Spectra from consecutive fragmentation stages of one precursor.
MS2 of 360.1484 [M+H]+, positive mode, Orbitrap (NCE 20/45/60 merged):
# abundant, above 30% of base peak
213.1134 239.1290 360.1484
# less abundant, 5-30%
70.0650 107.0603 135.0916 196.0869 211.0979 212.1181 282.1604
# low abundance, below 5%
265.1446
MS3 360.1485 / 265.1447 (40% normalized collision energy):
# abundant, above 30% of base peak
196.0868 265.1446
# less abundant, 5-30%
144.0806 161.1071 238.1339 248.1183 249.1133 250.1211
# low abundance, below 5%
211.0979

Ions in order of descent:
C17H22N5O2S+, minus CH5NO2S gives C16H17N4+
1. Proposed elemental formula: C17H21N5O2S
2. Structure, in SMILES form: CS(=O)(=O)NC1CC(Nc2nc(-c3cccnc3)nc3c2CCC3)C1
